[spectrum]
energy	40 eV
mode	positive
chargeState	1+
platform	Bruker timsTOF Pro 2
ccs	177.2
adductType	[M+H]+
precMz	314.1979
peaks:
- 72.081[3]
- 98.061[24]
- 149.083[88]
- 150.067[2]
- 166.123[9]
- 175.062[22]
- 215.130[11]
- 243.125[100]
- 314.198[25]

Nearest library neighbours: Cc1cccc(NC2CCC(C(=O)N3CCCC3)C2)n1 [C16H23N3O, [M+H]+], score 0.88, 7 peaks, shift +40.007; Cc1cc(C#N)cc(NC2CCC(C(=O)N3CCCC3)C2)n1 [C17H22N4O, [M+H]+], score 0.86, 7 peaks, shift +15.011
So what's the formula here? C17H23N5O
Determine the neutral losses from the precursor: C4H9N (pyrrolidine) to 243.125
Output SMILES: Cn1ncc2c(NC3CCC(C(=O)N4CCCC4)C3)ccnc21
